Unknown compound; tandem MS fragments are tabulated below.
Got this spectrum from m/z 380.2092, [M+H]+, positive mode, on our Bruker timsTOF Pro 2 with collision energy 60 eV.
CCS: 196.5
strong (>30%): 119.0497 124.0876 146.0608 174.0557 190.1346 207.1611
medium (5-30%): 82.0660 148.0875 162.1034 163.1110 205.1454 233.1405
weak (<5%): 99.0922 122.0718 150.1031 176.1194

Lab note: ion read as [M+H]+, so M = 380.2092 - 1.0073 = 379.2019 Da.
Neutral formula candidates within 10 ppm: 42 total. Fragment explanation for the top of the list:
C18H26FN5O3 -0.1 ppm, 100%
C21H25N5O2 +2.9 ppm, 100%
C16H26ClN9 +5.2 ppm, 100%
Both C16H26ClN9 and C21H25N5O2 rationalize the MS/MS pattern to the same extent, and the correct formula is C21H25N5O2 (+2.9 ppm, RDBE 12).
So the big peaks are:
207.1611 C11H19N4+, loss of C10H7NO2
190.1346 C11H16N3+, loss of C10H10N2O2
174.0557 C10H8NO2+, loss of C11H18N4
146.0608 C9H8NO+, loss of C12H18N4O
124.0876 C6H10N3+, loss of C15H16N2O2
Proposed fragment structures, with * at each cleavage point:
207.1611 *N1CCC(c2nnc3n2CCCC3)CC1
190.1346 *CCC(CC*)c1nnc2n1CCCC2
174.0557 *C(=O)c1cc2cc(OC)ccc2[nH]1
146.0608 *c1cc2cc(OC)ccc2[nH]1
ID: COc1ccc2[nH]c(C(=O)N3CCC(c4nnc5n4CCCC5)CC3)cc2c1  FORMULA: C21H25N5O2
